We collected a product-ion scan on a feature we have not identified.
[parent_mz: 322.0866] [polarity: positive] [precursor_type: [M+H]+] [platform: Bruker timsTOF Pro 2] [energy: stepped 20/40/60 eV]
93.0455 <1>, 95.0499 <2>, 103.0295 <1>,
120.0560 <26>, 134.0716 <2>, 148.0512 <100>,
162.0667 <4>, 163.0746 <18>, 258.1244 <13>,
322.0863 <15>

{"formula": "C14H15N3O4S", "name": "4-[(2,5-dimethylfuran-3-yl)sulfonyl]-3-methyl-1H,2H,3H,4H-pyrido[2,3-b]pyrazin-2-one", "smiles": "Cc1cc(S(=O)(=O)N2c3ncccc3NC(=O)C2C)c(C)o1"}
